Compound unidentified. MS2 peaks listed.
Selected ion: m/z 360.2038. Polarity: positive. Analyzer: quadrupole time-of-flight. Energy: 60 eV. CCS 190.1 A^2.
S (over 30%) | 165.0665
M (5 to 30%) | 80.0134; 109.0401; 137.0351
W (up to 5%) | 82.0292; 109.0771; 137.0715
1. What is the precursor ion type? [M+H]+
2. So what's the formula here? C18H25N5O3
3. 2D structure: n12nc(C(=O)NC3CCCC3Oc3cnn(CC)c3)c(C)c1OCCC2
